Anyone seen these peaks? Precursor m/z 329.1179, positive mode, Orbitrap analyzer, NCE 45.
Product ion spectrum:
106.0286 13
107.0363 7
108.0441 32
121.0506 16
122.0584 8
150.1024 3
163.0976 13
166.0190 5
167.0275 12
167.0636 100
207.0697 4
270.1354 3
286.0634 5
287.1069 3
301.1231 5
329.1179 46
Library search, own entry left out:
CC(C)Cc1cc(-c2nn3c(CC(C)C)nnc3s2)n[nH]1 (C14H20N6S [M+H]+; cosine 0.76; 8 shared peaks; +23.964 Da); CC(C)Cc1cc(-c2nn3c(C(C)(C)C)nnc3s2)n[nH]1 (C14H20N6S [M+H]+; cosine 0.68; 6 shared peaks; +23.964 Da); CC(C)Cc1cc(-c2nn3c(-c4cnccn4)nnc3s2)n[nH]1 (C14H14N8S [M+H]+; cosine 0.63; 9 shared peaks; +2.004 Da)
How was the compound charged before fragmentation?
[M+H]+
Which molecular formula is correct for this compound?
C15H16N6OS
Main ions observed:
301.1231 C14H17N6S+, 286.0634 C12H10N6OS+
Please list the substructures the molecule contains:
furan; pyrazole
Output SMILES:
Cc1occc1-c1nnc2sc(-c3cc(CC(C)C)[nH]n3)nn12
